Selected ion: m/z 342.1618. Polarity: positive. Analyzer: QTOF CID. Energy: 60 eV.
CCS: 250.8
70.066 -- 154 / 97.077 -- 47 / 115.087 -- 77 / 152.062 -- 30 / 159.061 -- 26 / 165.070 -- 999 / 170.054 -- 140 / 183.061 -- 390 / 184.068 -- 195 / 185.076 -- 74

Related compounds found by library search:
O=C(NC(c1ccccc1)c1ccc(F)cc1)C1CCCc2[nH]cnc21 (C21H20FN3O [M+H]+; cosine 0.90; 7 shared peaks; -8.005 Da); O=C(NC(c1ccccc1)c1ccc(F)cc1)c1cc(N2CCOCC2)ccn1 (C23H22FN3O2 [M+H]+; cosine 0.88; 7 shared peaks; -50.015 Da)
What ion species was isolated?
[M+H]+
Candidate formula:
C19H20FN3O2
Sum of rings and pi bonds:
11
Candidate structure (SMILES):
O=C(NC1CCCNC1=O)NC(c1ccccc1)c1cccc(F)c1
Name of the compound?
1-[(3-fluorophenyl)(phenyl)methyl]-3-(2-oxopiperidin-3-yl)urea
